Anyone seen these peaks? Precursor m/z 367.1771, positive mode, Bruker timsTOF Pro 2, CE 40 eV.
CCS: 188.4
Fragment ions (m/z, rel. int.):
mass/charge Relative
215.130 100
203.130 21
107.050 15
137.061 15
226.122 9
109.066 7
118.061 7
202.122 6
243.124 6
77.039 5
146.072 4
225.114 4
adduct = [M+H]+
formula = C20H22N4O3
fragments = 243.124 C13H15N4O+; 215.130 C12H15N4+; 203.130 C11H15N4+; 146.072 C8H8N3+; 137.061 C8H9O2+; 109.066 C7H9O+; 107.050 C7H7O+; 77.039 C6H5+
diagnostic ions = 77.039 = phenyl
rdbe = 12
smiles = COc1cccc(OCC(=O)Nc2ccccc2-c2nc(C(C)C)n[nH]2)c1
name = 2-(3-methoxyphenoxy)-N-{2-[3-(propan-2-yl)-1H-1,2,4-triazol-5-yl]phenyl}acetamide
